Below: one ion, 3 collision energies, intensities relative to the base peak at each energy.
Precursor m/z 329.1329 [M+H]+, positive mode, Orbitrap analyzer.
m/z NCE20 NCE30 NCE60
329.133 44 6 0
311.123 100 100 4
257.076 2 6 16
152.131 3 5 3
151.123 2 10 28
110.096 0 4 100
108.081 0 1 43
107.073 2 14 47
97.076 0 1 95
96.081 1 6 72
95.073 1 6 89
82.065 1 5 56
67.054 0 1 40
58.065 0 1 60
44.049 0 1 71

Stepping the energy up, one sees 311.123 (C15H20FN2O2S+) lose its lead to 110.096 (C7H12N+).
Write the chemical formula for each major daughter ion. 311.123 C15H20FN2O2S+, 257.076 C11H14FN2O2S+, 151.123 C9H15N2+, 110.096 C7H12N+, 108.081 C7H10N+, 107.073 C7H9N+, 97.076 C5H9N2+, 96.081 C6H10N+
Neutral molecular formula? C15H21FN2O3S
Structural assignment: c1ccc(F)cc1S(=O)(=O)N1CCN(CC(O)C2CC2)CC1
